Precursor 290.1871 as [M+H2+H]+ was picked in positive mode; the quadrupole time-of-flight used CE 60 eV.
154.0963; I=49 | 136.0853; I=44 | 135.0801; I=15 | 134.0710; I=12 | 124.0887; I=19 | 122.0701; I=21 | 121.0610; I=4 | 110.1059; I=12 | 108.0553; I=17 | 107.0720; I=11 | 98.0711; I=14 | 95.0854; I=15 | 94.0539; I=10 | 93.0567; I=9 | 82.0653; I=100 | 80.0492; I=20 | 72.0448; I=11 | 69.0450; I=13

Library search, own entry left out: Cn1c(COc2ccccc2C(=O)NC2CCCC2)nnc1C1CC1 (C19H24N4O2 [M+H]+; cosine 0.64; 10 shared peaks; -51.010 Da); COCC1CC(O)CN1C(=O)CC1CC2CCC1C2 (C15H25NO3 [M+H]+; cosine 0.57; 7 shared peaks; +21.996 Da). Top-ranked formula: C16H21N3O2. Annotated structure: Cc1nc(CN2CC(c3ccccc3C)OCC2C)no1.
